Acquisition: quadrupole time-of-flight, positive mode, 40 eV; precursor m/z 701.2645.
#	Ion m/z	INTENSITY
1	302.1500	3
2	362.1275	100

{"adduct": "[2M+Na]+", "neutral_mass": "339.1383", "formula": "C19H18FN3O2", "fragments": "362.1275 C19H18FN3NaO2+"}
